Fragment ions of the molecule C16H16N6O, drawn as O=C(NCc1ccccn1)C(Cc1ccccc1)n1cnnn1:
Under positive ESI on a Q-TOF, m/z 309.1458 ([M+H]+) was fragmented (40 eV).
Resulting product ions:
65.0396 20
77.0398 25 C6H5+
84.0566 36
91.0549 37 C7H7+
92.0501 999 C6H6N+
103.0549 169 C8H7+
107.0604 36 C6H7N2+
109.0763 41 C6H9N2+
112.0509 48
118.0657 30 C8H8N+
119.0614 85 C7H7N2+
119.0733 45 C8H9N+
120.0813 540 C8H10N+
128.0504 73 C9H6N+
134.0720 136
194.0968 33
